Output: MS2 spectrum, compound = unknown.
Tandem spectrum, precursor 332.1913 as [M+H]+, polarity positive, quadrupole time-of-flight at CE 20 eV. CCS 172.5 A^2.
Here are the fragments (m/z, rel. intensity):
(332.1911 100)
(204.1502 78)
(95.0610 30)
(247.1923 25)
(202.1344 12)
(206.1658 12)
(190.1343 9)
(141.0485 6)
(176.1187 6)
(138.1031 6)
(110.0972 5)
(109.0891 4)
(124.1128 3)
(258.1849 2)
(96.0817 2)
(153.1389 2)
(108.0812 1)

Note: [M+H]+ assumed; M = 332.1913 - 1.0073 = 331.1840 Da.
Entry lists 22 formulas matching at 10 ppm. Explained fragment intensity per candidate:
C17H25N5S +2.9 ppm, 100%
C14H23F2N5O2 +6.2 ppm, 94%
C17H22FN5O +9.6 ppm, 97%
Candidate C17H25N5S preferred (+2.9 ppm, RDBE 8); candidates such as C17H22FN5O achieve the same coverage only with more heteroatom kinds.
Main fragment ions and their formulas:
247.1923 C14H23N4+, loss of C3H3NS
206.1658 C12H20N3+, loss of C5H6N2S
204.1502 C12H18N3+, loss of C5H8N2S
202.1344 C12H16N3+, loss of C5H10N2S
95.0610 C5H7N2+, loss of C12H19N3S
Compound: N-methyl-6-[(1-methyl-1H-pyrazol-5-yl)methyl]-N-[(1,3-thiazol-2-yl)methyl]-6-azaspiro[2.5]octan-1-amine. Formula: C17H25N5S. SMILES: CN(Cc1nccs1)C1CC12CCN(Cc1ccnn1C)CC2.
